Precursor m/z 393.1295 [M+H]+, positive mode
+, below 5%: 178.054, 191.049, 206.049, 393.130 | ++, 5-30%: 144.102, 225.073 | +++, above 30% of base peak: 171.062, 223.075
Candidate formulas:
C16H22F2N2O5S (+1.2 ppm), C11H26ClN4O7P (-1.4 ppm), C10H26FN6O3PS2 (-1.8 ppm), C14H19ClF6N4 (+5.0 ppm), C18H27Cl2FN2S (-8.6 ppm); 164 CHNOPSFCl formulas within 10 ppm
Which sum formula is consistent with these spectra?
C16H22F2N2O5S
Give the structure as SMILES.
COC(=O)C1CCN(S(=O)(=O)NC(C)c2ccc(OC(F)F)cc2)CC1
Instrument:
Bruker timsTOF Pro 2
Collision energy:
20 eV
CCS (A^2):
177.9
